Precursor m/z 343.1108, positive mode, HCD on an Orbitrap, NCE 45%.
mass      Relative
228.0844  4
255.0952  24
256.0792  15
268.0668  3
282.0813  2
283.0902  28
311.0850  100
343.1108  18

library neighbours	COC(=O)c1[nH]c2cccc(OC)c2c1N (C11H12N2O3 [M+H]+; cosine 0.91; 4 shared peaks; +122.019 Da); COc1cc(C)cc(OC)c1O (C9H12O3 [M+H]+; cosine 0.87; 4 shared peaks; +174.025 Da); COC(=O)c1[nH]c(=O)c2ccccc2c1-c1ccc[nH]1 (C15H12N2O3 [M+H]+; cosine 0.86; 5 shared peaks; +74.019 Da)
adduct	[M+H]+
neutral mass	342.1038
formula	C18H18N2O3S
precursor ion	C18H19N2O3S+
fragments	311.0850 C17H15N2O2S+; 283.0902 C16H15N2OS+; 268.0668 C15H12N2OS+; 256.0792 C15H14NOS+; 255.0952 C15H15N2S+
groups	ester, methoxy, pyridine, furan, thiophene
smiles	COC(=O)c1sc2nc3c(c(-c4ccc(C)o4)c2c1N)CCCC3
name	methyl 3-amino-4-(5-methyl-2-furyl)-5,6,7,8-tetrahydrothieno[2,3-b]quinoline-2-carboxylate
